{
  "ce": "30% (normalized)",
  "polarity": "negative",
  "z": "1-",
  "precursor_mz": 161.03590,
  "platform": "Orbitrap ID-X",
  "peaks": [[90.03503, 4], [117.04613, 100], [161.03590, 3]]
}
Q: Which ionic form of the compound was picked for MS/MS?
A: [M-H]-
Q: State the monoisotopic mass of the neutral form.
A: 162.0429
Q: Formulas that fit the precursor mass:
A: C8H6N2O2 (+1.5 ppm)
Q: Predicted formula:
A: C8H6N2O2
